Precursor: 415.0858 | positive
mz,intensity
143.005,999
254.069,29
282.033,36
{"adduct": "[M+H]+", "formula": "C21H16ClFN2O4", "fragments": "143.005 C7H5ClF+", "groups": "amide; benzene ring; pyridine; aryl fluoride; aryl chloride", "smiles": "O=C(Nc1ccc2c(c1)OCCO2)c1cccn(Cc2c(F)cccc2Cl)c1=O", "instrument": "Orbitrap ID-X", "collision_energy": "NCE 60"}
